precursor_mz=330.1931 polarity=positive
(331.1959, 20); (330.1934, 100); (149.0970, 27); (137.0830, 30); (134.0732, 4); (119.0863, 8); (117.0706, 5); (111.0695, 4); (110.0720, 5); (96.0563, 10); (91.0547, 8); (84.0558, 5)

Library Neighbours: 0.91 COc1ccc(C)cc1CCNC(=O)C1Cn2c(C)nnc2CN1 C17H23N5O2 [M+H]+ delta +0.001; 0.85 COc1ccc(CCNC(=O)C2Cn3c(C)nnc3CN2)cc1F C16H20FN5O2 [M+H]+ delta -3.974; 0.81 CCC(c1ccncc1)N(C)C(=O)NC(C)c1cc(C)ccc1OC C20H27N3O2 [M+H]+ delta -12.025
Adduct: [M+H]+
Formula: C17H23N5O2
Smiles: COc1cc(CCNC(=O)C2Cn3c(C)nnc3CN2)ccc1C
Name: N-[2-(3-methoxy-4-methylphenyl)ethyl]-3-methyl-5H,6H,7H,8H-[1,2,4]triazolo[4,3-a]pyrazine-6-carboxamide
Instrument: Bruker timsTOF Pro 2
Collision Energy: 20/40/60 eV combined
Ccs: 169.2
